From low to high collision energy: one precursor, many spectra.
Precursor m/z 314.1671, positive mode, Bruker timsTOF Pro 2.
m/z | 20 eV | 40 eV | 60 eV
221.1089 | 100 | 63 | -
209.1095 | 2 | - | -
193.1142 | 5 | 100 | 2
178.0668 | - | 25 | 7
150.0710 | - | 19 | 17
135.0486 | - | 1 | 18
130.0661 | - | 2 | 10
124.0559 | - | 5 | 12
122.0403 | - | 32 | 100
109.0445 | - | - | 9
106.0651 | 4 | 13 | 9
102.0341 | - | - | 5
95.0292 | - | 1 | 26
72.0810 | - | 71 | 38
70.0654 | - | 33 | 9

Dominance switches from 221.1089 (C12H14FN2O+) to 122.0403 (C7H5FN+) across the collision energy range.
1. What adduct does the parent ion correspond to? [M+H]+
2. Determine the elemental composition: C18H20FN3O
3. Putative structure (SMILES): CN(CCc1ccncc1)C1CCN(c2ccccc2F)C1=O
